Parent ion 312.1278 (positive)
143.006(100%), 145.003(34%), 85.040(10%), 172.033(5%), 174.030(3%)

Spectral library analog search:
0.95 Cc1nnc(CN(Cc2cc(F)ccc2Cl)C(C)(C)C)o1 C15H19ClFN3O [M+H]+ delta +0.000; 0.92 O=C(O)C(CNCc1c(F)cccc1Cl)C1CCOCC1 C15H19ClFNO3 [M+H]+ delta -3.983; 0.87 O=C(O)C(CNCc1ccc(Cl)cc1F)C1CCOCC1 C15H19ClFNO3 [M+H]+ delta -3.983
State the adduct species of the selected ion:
[M+H]+
Anyone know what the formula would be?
C15H19ClFN3O
Write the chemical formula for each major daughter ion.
172.033 C8H8ClFN+; 143.006 C7H5ClF+; 85.040 C3H5N2O+
Identify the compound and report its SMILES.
Cc1nnc(CN(Cc2ccc(Cl)cc2F)C(C)(C)C)o1
Which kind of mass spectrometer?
Bruker timsTOF Pro 2
Collision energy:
40 eV
CCS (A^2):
165.3
